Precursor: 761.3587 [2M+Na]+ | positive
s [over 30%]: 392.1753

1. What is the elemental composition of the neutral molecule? C21H24FN3O2
2. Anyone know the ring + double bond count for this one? 11
3. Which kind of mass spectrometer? Bruker timsTOF Pro 2
4. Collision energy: stepped 20/40/60 eV
5. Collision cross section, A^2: 274.8
